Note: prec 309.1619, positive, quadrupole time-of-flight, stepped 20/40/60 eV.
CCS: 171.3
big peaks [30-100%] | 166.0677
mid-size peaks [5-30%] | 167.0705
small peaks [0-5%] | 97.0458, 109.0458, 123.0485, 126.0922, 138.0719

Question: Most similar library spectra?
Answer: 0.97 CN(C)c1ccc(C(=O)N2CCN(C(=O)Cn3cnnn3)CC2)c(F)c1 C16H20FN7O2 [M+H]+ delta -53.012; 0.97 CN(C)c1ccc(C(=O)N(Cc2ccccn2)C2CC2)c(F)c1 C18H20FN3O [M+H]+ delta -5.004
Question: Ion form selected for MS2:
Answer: [M+H]+
Question: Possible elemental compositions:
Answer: C16H21FN2O3 (+3.3 ppm), C24H20 (-6.1 ppm), C10H22FN6O2P (+6.6 ppm), C15H29ClO2S (-9.9 ppm); 30 CHNOPSFCl formulas within 10 ppm
Question: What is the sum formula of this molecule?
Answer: C16H21FN2O3
Question: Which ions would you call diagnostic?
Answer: 109.0458 = fluorobenzyl
Question: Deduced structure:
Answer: CCN1CC(COC(=O)c2ccc(N(C)C)cc2F)CC1=O
